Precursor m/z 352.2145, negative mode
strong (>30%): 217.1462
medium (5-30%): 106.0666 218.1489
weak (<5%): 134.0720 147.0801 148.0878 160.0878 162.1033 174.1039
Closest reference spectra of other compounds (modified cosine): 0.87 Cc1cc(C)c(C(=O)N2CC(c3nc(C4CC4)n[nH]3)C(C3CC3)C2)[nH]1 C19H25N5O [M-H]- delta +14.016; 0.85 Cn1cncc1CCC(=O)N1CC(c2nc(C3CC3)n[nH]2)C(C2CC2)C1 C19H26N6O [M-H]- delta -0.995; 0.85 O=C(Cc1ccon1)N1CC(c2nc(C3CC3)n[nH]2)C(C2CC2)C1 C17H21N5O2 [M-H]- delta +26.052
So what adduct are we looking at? [M-H]-
Which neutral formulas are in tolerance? C20H27N5O (+0.6 ppm), C19H31NO5 (+4.4 ppm), C14H29F2N5O3 (-5.9 ppm), C17H37ClNO2P (-9.2 ppm); 23 CHNOPSFCl formulas within 10 ppm
What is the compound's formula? C20H27N5O
What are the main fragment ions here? 217.1462 C12H17N4-; 147.0801 C10H11O-; 106.0666 C7H8N-
Which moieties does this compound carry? amide; tertiary amine; benzene ring; piperidine
Enter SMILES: CC(C(=O)N(C)c1ccccc1)N1CCC(c2n[nH]c(C3CC3)n2)CC1
MS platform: Bruker timsTOF Pro 2
Collision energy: 40 eV
CCS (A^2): 189.9
